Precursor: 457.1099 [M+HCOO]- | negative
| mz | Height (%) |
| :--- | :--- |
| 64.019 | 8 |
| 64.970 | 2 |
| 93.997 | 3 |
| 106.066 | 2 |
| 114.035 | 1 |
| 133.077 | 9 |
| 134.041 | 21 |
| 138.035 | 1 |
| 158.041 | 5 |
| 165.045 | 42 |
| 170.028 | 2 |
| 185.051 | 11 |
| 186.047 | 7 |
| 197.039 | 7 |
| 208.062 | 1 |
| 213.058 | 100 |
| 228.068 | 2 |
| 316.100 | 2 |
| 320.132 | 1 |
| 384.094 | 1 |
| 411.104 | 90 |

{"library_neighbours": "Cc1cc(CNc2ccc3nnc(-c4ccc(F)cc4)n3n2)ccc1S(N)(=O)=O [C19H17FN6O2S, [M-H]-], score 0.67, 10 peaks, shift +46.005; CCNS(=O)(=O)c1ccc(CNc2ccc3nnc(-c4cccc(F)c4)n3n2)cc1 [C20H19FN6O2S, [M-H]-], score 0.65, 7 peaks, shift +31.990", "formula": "C19H17FN6O2S", "smiles": "CNS(=O)(=O)c1ccc(CNc2ccc3nnc(-c4ccccc4F)n3n2)cc1", "instrument": "Orbitrap ID-X, MSn scans merged into one pseudo-MS2", "collision_energy": "merged NCE 15/20/40/60"}
